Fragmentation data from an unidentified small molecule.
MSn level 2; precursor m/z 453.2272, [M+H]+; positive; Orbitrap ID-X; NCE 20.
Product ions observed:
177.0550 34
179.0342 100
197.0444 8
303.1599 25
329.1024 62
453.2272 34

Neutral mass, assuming [M+H]+: 453.2272 - 1.0073 = 452.2199 Da.
77 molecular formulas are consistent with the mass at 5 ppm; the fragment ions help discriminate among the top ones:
C27H32O6 +0.1 ppm, 100%
C25H34F2O3S +0.6 ppm, 100%
C22H33ClN4O4 +2.0 ppm, 100%
C21H33N4O5P +2.4 ppm, 100%
Result: C27H32O6 (+0.1 ppm, RDBE 12). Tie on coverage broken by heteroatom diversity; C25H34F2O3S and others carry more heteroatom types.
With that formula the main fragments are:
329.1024 C18H17O6+, loss of C9H16
303.1599 C18H23O4+, loss of C9H10O2
179.0342 C9H7O4+, loss of C18H26O2
177.0550 C10H9O3+, loss of C17H24O3
Pieces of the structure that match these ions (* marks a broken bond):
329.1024 *Cc1c(O)cc(OC)c2c1OC(c1ccc(O)cc1OC)CC2=O
303.1599 *Oc1c(CC(CC=C(C)C)C(=C)C)c(O)cc(OC)c1C(*)=O
177.0550 *C(=O)CC(*)c1ccc(O)cc1OC
Structural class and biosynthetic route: Shikimates and Phenylpropanoids > Flavonoids > Flavanones
Source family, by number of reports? Fabaceae
The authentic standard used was (2S)-2'-methoxykurarinone, C27H32O6, SMILES C=C(C)C(CC=C(C)C)Cc1c(O)cc(OC)c2c1OC(c1ccc(O)cc1OC)CC2=O.
